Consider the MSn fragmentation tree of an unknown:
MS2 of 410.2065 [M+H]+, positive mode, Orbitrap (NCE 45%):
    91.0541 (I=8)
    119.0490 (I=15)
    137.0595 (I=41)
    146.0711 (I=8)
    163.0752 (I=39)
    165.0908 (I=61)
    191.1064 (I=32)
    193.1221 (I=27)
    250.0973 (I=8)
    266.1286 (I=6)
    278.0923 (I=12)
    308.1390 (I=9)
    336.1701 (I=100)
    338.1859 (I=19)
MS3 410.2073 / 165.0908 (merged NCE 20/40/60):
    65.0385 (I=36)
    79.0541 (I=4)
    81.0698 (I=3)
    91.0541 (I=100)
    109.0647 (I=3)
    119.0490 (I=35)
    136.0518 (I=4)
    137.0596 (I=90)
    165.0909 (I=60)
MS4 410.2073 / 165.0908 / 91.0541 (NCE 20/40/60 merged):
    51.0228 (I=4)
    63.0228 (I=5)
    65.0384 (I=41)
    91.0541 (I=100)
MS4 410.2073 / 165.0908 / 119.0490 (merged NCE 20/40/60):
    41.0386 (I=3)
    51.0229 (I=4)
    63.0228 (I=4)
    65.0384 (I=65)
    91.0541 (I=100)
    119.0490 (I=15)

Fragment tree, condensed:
C23H28N3O4+, minus C13H15N3O2 gives C10H13O2+, minus C3H6O2 gives C7H7+
C23H28N3O4+, minus C13H15N3O2 gives C10H13O2+, minus C2H6O gives C8H7O+
1. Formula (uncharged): C23H27N3O4
2. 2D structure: CCOC(=O)c1nc(NCCc2ccc(OCC)c(OCC)c2)c2ccccc2n1
